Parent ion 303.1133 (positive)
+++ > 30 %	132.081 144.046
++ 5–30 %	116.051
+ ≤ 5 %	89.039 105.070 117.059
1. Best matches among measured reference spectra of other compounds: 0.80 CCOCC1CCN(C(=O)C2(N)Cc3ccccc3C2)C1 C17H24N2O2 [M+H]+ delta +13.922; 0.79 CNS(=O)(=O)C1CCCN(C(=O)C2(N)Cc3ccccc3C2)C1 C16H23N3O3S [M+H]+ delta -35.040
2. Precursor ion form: [M+H-NH3]+
3. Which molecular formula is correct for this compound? C19H17N3O2
4. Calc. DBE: 13
5. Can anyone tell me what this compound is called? 2-(1H-indole-2-carbonyl)-1,2,3,4-tetrahydroisoquinoline-1-carboxamide
6. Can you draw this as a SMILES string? NC(=O)C1c2ccccc2CCN1C(=O)c1cc2ccccc2[nH]1
7. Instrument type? Bruker timsTOF Pro 2
8. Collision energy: 40 eV
9. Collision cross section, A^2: 174.8
